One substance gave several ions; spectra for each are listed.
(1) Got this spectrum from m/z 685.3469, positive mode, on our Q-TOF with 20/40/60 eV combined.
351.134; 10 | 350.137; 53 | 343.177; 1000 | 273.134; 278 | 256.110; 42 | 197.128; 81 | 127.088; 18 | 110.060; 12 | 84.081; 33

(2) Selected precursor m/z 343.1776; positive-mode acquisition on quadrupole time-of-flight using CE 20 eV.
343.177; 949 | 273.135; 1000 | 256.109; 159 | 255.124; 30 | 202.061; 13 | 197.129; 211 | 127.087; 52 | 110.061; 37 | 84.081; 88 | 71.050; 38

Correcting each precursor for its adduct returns 342.1698 from 685.3469 as [2M+H]+; 342.1703 from 343.1776 as [M+H]+.
Proposed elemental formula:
C18H22N4O3
Annotate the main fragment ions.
from the [M+H]+ precursor, 273.135 C14H17N4O2+; 256.109 C14H14N3O2+; 197.129 C10H17N2O2+; 127.087 C6H11N2O+; 84.081 C5H10N+
Resolved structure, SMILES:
CC(C)C(=O)NC1CCCN(C(=O)C(=O)Nc2cccc(C#N)c2)C1
